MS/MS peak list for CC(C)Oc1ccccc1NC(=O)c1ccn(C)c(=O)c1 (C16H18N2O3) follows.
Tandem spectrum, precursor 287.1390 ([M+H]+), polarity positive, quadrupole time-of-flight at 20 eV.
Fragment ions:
108.045 26 C6H6NO+
136.040 614 C7H6NO2+
216.090 51 C12H12N2O2+
227.082 24 C13H11N2O2+
244.084 39 C13H12N2O3+
245.093 999 C13H13N2O3+
287.140 851 C16H19N2O3+
Ion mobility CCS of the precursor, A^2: 171.9
